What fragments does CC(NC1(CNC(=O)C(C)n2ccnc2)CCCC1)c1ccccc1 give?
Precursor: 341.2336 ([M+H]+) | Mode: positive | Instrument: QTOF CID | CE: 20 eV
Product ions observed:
abundant [30-100%]: 341.236 [C20H29N4O+]	237.172 [C12H21N4O+]	220.146 [C12H18N3O+] | less abundant [5-30%]: 105.070 [C8H9+]
